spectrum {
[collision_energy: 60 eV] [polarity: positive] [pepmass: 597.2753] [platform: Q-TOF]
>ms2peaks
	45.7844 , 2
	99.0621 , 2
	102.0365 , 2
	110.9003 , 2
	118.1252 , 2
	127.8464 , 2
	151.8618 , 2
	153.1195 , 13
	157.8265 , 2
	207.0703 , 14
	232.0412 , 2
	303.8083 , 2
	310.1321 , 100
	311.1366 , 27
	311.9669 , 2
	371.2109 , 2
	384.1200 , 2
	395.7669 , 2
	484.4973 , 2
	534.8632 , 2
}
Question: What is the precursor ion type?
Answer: [2M+Na]+
Question: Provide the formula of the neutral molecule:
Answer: C16H18FN3O
Question: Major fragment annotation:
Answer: 310.1321 C16H18FN3NaO+
Question: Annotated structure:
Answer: O=C(Cc1cccc(F)c1)N1CCCC(c2ccn[nH]2)C1
